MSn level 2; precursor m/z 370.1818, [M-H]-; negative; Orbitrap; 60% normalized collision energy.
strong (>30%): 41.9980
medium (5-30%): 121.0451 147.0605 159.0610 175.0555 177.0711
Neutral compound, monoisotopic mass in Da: 371.1897
What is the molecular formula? C22H26FNO3
Any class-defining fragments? 41.9980 = cyanate
Name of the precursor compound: N-[2-(3,5-dimethylphenyl)-2-hydroxyethyl]-4-(4-fluorophenyl)oxane-4-carboxamide
What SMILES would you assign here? Cc1cc(C)cc(C(O)CNC(=O)C2(c3ccc(F)cc3)CCOCC2)c1
